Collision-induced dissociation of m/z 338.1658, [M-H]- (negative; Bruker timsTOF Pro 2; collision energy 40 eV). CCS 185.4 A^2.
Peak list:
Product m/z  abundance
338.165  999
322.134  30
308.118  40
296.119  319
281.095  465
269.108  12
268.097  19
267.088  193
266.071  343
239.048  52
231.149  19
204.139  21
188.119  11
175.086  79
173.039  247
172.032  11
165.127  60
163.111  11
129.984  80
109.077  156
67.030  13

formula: C15H25N5O2S
smiles: CC(C)n1cc(S(=O)(=O)Nc2cc(CC(C)(C)C)nn2C)cn1
